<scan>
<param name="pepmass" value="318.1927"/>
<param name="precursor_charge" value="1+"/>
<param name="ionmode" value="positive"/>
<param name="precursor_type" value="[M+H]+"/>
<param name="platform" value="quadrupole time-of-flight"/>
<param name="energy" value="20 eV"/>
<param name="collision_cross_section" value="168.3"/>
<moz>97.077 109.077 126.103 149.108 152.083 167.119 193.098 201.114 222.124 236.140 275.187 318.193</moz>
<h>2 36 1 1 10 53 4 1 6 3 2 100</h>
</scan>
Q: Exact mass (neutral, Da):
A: 317.1852
Q: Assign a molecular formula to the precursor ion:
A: C16H24N5O2+
Q: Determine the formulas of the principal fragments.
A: 167.119 C9H15N2O+; 152.083 C7H10N3O+; 109.077 C6H9N2+
Q: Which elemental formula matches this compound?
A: C16H23N5O2
Q: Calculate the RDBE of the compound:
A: 8
Q: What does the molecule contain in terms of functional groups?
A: amide, pyrazole
Q: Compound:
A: (2R,3R)-N-[(1,3-dimethyl-1H-pyrazol-5-yl)methyl]-2-(1-methyl-1H-pyrazol-5-yl)oxane-3-carboxamide
Q: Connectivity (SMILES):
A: Cn1nccc1C1OCCCC1C(=O)NCc1cc(C)nn1C
